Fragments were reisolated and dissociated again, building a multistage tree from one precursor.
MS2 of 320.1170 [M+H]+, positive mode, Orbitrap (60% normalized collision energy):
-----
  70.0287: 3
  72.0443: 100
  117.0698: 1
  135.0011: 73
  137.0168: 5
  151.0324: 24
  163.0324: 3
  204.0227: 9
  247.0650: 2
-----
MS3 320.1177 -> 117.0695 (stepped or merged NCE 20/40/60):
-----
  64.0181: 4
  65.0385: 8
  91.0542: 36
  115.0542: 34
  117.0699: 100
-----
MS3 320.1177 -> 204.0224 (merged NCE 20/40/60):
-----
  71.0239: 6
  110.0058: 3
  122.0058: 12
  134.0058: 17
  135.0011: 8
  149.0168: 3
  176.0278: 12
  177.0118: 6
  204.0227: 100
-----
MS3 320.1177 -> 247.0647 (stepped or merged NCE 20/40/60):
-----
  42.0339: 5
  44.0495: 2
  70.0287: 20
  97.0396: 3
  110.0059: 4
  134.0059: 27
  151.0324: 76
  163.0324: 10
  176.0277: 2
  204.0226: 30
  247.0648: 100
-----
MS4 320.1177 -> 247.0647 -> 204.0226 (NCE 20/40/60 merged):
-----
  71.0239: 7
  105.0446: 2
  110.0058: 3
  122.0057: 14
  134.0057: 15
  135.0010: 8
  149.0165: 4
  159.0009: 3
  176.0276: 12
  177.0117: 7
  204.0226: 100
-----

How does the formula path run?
C14H18N5O2S+ -(C5H12N2O)-> C9H6N3OS+
C14H18N5O2S+ -(C3H7NO)-> C11H11N4OS+ -(C2H5N)-> C9H6N3OS+
formula	C14H17N5O2S
smiles	CN(C)C(=O)N1CCN(C(=O)c2ncnc3ccsc23)CC1
